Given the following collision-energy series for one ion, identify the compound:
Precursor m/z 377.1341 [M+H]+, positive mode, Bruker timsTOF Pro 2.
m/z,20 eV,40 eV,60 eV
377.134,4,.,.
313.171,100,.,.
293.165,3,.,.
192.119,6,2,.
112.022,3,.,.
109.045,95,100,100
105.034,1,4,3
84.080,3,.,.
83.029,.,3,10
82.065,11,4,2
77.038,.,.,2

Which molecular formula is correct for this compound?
C19H21FN2O3S
SMILES:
C1CC(NC(=O)c2ccccc2)CCN1S(=O)(=O)Cc1ccc(F)cc1
